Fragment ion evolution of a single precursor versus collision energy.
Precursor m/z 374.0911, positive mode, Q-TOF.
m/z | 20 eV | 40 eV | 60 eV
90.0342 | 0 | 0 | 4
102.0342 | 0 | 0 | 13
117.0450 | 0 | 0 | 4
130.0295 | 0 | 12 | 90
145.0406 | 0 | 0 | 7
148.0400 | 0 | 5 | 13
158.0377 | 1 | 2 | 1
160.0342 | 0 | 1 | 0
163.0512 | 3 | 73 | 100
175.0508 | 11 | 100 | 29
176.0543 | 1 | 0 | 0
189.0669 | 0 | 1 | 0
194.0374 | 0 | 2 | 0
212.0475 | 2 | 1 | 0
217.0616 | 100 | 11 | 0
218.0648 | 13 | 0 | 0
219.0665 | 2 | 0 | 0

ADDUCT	[M+H]+
FORMULA	C18H16ClN3O4
SMILES	COc1ccc(Cl)cc1NC(=O)CCn1[nH]c(=O)c2ccccc2c1=O
